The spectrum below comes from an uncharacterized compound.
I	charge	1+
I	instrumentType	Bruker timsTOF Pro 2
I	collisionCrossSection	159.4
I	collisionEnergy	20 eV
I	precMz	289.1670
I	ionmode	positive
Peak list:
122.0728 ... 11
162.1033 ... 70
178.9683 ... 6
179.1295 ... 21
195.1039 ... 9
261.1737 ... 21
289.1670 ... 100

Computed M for [M+H-CH3OH]+: 289.1670 + 31.0189 = 320.1859
Formula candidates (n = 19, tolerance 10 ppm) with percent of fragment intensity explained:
C13H25FN4O4 -0.1 ppm, 89%
C14H29N2O4P -1.7 ppm, 96%
C15H29ClN2O3 -2.3 ppm, 89%
C16H24N4O3 +3.4 ppm, 96%
C11H22F2N8O -7.9 ppm, 80%
Coverage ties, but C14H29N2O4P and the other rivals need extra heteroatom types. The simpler C16H24N4O3 is right (+3.4 ppm; RDBE 7).
My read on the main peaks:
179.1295 C9H15N4+, loss of C6H6O2
162.1033 C9H12N3+, loss of C6H9NO2
122.0728 C6H8N3+, loss of C9H13NO2
Parts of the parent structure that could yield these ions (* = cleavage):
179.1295 *N1CCCN(c2cccnn2)CC1
162.1033 *CCCN(CC*)c1cccnn1
Annotated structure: methyl 3,3-dimethyl-4-oxo-4-[4-(pyridazin-3-yl)-1,4-diazepan-1-yl]butanoate (C16H24N4O3), COC(=O)CC(C)(C)C(=O)N1CCCN(c2cccnn2)CC1
